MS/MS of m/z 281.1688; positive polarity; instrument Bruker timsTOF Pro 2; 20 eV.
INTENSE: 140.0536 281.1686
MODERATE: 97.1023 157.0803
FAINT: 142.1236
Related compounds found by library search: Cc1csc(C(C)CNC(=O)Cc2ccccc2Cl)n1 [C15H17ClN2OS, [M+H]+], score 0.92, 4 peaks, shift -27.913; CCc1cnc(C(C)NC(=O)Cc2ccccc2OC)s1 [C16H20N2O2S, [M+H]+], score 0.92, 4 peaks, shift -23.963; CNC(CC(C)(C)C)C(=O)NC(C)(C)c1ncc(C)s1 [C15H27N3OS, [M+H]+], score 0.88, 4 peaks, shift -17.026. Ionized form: [M+H]+. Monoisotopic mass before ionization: 280.1609. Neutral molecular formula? C15H24N2OS. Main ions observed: 157.0803 C7H13N2S+; 140.0536 C7H10NS+; 97.1023 C7H13+. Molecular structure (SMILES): CCc1csc(C(C)NC(=O)C2CCC(C)CC2)n1.
